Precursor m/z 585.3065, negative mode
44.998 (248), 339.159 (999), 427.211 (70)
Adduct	[M+HCOO]-
Candidate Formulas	C26H37FN10O2 (-0.4 ppm), C32H44O7 (-0.8 ppm), C30H50Cl2N2S (+2.1 ppm), C26H50Cl2N2O5 (-2.6 ppm); 101 CHNOPSFCl formulas within 5 ppm
Formula	C32H44O7
Class	Pregnane steroids
Smiles	CC(C)C(=O)OCC(=O)C12OC(C3CCCCC3)OC1CC1C3CCC4=CC(=O)C=CC4(C)C3C(O)CC12C
Name	Ciclesonide
Instrument	Orbitrap ID-X
Collision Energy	20% (normalized)
